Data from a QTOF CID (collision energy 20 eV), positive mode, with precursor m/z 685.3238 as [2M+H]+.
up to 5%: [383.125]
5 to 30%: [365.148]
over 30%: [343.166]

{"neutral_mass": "342.1580", "formula": "C19H22N2O4"}
